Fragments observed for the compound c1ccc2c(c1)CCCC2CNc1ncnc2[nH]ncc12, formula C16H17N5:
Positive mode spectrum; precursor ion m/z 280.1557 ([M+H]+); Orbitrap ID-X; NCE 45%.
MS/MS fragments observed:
91.0540 <110>
105.0696 <73>
117.0696 <385>
130.0775 <67>
136.0615 <249>
143.0854 <70>
145.1010 <999>
280.1561 <28>
